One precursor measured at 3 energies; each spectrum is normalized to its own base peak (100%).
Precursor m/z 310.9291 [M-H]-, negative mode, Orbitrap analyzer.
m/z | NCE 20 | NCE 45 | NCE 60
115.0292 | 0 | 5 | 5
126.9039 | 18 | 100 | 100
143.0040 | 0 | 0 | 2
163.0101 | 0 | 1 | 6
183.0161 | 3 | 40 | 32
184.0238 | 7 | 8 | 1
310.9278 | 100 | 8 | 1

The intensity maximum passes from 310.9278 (C8H3F3IN2-) at low energy to 126.9039 (I-) at high energy.
Write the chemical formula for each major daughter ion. 183.0161 C8H2F3N2-; 126.9039 I-. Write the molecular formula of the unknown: C8H4F3IN2. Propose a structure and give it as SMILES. FC(F)(F)c1ccc2c(I)[nH]nc2c1. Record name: 3-Iodo-6-(trifluoromethyl)-1H-indazole.
